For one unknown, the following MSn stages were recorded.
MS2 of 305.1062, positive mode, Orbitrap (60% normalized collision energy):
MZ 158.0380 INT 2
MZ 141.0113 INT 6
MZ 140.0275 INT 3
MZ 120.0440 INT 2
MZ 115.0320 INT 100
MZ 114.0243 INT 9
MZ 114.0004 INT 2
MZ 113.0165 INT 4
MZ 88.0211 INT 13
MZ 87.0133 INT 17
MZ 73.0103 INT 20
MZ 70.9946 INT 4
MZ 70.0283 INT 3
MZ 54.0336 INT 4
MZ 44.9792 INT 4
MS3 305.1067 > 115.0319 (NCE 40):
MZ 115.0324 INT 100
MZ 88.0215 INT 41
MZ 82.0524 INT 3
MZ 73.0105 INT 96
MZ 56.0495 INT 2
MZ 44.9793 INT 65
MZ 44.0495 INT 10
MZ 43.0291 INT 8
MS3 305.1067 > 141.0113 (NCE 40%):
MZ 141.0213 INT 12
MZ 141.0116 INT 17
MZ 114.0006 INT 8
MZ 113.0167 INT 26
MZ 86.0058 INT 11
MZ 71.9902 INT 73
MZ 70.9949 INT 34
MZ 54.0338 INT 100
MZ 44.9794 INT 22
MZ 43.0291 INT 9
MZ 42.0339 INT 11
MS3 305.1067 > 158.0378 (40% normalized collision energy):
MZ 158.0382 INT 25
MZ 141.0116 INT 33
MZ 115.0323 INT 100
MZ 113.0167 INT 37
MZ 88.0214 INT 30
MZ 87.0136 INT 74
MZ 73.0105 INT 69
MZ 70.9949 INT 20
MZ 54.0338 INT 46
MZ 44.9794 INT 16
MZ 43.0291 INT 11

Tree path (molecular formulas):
C14H17N4O2S+ -(C10H10N2O2)-> C4H7N2S+
C14H17N4O2S+ -(C9H12N2O)-> C5H5N2OS+
C14H17N4O2S+ -(C9H9NO)-> C5H8N3OS+
Adduct: [M+H]+
Formula: C14H16N4O2S
Smiles: O=C(NN=Cc1ccccc1OCC)c1sc(N)nc1C
